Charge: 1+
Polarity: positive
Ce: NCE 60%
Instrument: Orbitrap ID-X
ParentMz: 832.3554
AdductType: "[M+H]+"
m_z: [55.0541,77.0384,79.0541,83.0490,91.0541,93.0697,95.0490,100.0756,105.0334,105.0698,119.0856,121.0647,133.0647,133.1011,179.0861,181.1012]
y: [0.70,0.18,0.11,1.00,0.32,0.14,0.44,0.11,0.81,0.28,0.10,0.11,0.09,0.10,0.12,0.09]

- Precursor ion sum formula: C45H54NO14+
- Neutral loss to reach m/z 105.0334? C38H49NO13
- So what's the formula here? C45H53NO14
- So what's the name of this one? Cephalomannine
- Deduced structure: CC=C(C)C(=O)NC(c1ccccc1)C(O)C(=O)OC1CC2(O)C(OC(=O)c3ccccc3)C3C4(OC(C)=O)COC4CC(O)C3(C)C(=O)C(OC(C)=O)C(=C1C)C2(C)C
